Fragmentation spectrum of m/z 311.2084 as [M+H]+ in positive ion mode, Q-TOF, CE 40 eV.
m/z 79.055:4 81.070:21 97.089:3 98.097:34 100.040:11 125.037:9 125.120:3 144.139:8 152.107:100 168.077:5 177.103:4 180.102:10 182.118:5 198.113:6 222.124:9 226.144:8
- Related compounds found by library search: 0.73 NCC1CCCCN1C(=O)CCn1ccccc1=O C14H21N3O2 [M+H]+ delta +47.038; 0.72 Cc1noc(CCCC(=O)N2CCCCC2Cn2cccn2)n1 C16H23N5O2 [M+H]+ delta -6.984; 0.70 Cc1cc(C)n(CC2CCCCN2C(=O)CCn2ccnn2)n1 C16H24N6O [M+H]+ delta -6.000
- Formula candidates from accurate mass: C12H27FN4O4 (-1.6 ppm), C15H26N4O3 (+2.0 ppm), C14H31ClN2O3 (-3.9 ppm), C14H30O7 (+6.4 ppm), C12H30N4O3S (-8.8 ppm); 14 CHNOPSFCl formulas within 10 ppm
- What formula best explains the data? C15H26N4O3
- MS2 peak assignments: 152.107 C9H14NO+, 98.097 C6H12N+, 81.070 C6H9+
- Top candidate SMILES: CCOCC1CCCCN1C(=O)CCc1nc(N(C)C)no1
